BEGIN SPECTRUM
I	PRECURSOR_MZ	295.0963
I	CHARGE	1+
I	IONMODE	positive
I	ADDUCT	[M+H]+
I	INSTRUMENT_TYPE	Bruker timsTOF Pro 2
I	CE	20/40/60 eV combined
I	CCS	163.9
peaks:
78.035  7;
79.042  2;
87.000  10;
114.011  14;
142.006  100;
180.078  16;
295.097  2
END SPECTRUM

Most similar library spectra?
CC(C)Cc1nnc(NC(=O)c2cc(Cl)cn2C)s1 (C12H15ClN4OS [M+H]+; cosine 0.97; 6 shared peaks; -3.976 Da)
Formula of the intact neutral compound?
C13H15ClN4O2
Assign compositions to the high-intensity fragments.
142.006 C6H5ClNO+; 114.011 C5H5ClN+; 78.035 C5H4N+
Key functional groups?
amide; pyrrolidine; aryl chloride
Structural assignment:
Cc1noc(C2CCN(C(=O)c3cc(Cl)cn3C)C2)n1
Library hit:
5-[1-(4-chloro-1-methyl-1H-pyrrole-2-carbonyl)pyrrolidin-3-yl]-3-methyl-1,2,4-oxadiazole
